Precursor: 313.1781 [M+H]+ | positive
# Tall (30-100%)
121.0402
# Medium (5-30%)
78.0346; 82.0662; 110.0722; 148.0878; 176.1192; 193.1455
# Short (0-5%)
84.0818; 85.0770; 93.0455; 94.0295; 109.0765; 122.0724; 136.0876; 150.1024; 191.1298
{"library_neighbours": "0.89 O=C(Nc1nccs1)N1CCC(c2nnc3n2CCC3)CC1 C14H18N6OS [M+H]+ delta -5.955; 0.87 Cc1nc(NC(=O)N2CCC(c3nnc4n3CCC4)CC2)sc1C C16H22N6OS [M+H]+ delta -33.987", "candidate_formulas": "C14H29ClO5 (+1.5 ppm), C13H29O6P (+2.1 ppm), C16H20N6O (+3.1 ppm), C11H26FN4O3P (-5.9 ppm); 30 CHNOPSFCl formulas within 10 ppm", "formula": "C16H20N6O", "groups": "urea; pyridine; piperidine", "smiles": "O=C(Nc1cccnc1)N1CCC(c2nnc3n2CCC3)CC1", "name": "N-(pyridin-3-yl)-4-{5H,6H,7H-pyrrolo[2,1-c][1,2,4]triazol-3-yl}piperidine-1-carboxamide", "instrument": "Bruker timsTOF Pro 2", "collision_energy": "60 eV", "ccs": "173.9"}
